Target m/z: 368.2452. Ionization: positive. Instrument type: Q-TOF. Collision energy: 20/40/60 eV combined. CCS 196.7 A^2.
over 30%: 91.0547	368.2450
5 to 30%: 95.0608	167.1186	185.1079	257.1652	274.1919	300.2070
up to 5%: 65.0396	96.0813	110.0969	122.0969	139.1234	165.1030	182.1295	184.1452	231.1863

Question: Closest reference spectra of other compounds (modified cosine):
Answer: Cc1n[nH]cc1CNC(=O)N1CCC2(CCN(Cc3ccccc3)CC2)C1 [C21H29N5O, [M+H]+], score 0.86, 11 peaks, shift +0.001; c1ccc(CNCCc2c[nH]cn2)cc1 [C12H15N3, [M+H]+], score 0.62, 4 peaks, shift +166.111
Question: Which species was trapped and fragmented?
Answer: [M+H]+
Question: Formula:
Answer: C21H29N5O
Question: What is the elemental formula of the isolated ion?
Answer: C21H30N5O+
Question: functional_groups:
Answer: tertiary amine, urea, benzene ring, piperidine, pyrrolidine, pyrazole
Question: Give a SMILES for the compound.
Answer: O=C(NC(C)c1cn[nH]c1)N1CCC2(CCN(Cc3ccccc3)CC2)C1
